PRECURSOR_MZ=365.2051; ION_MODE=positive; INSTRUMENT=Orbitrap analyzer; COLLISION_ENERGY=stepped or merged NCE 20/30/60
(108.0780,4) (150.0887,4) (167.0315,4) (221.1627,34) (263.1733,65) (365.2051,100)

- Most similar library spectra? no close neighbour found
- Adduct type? [M+Na]+
- Which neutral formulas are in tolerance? C13H26F4N6 (+1.1 ppm), C17H30N2O5 (+1.2 ppm), C15H32F2N2O2S (+1.8 ppm), C18H26N6O (-2.7 ppm), C12H31ClN6O3 (+3.7 ppm); 13 CHNOPSFCl formulas within 5 ppm
- Which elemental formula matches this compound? C17H30N2O5
- What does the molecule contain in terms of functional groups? ester, amide, epoxide
- What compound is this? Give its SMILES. CCOC(=O)C1OC1C(=O)NC(CC(C)C)C(=O)NCCC(C)C
- Name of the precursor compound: Aloxistatin
